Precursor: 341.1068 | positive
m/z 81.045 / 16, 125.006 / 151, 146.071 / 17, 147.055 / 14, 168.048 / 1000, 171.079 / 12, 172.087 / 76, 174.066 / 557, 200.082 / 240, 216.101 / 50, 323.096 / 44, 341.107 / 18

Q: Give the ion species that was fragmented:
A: [M+H]+
Q: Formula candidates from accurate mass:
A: C17H16N4O2S (+0.4 ppm), C15H18FN2O4P (+2.1 ppm), C12H11F3N8O (-3.7 ppm), C10H19ClFN6O2P (+4.6 ppm); 45 CHNOPSFCl formulas within 5 ppm
Q: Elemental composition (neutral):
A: C17H16N4O2S
Q: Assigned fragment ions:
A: 200.082 C11H10N3O+, 174.066 C9H8N3O+, 172.087 C10H10N3+, 168.048 C8H10NOS+, 125.006 C6H5OS+
Q: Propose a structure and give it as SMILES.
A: Cc1csc(C(=O)NCCn2ccn3nc(-c4ccco4)cc23)c1
Q: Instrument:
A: Orbitrap ID-X
Q: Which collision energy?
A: NCE 30%
